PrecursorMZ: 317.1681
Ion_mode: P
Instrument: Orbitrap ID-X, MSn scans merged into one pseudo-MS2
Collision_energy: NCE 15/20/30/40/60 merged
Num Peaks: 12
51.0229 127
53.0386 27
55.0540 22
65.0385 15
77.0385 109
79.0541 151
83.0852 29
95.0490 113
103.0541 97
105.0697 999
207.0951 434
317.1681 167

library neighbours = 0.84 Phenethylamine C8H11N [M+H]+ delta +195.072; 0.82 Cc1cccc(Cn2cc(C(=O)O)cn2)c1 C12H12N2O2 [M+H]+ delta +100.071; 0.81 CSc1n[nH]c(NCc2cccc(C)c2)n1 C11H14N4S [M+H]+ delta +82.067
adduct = [M+H]+
formula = C18H24N2OS
diagnostic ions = 77.0385 = phenyl
smiles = C1CN=C(SCc2ccccc2C)N1C(=O)C1CCCCC1
